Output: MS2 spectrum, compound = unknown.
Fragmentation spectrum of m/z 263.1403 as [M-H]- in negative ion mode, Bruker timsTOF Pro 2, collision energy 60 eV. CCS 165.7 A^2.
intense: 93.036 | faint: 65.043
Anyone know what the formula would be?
C14H20N2O3
Which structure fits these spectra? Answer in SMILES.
O=C(NCCCN1CCOCC1)c1ccccc1O
Known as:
2-hydroxy-N-[3-(morpholin-4-yl)propyl]benzamide
